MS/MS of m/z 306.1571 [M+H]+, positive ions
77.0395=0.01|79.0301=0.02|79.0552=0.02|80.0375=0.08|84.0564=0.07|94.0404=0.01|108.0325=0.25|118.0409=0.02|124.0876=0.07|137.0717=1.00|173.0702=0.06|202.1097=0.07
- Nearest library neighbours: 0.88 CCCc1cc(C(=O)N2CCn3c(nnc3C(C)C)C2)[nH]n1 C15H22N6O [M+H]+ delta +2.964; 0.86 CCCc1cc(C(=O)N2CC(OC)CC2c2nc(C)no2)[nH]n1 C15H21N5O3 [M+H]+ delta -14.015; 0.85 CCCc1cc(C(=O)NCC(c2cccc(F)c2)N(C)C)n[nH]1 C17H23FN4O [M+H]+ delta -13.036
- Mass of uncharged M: 305.1488
- Provide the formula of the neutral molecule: C14H19N5O3
- Which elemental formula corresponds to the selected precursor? C14H20N5O3+
- Fragment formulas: 202.1097 C10H12N5+; 137.0717 C7H9N2O+; 80.0375 C4H4N2+
- Proposed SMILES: n1c(NC(=O)c2cc(CCC)n[nH]2)ccn1C(C)(C)C(=O)O
- MS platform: Bruker timsTOF Pro 2
- Energy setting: 60 eV
- CCS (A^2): 174.9
